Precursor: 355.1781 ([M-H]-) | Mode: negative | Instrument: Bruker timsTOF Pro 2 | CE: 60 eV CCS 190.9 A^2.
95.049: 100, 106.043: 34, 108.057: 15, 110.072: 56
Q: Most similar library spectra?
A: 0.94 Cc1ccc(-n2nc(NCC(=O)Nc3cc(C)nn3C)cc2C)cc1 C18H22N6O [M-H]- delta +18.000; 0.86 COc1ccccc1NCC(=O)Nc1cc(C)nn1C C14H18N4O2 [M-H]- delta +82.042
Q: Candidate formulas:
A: C19H24N4O3 (+1.5 ppm), C13H29ClN4O5 (+7.7 ppm), C16H25F5N2O (-9.3 ppm); 52 CHNOPSFCl formulas within 10 ppm
Q: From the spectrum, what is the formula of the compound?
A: C19H24N4O3
Q: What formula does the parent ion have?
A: C19H23N4O3-
Q: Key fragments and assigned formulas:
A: 110.072 C5H8N3-; 106.043 C5H4N3-; 95.049 C6H7O-
Q: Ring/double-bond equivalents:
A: 10
Q: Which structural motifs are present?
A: amide; methoxy; benzene ring; pyrazole
Q: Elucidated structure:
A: COc1cccc(CC(NC(=O)C(=O)Nc2cc(C)nn2C)C2CC2)c1
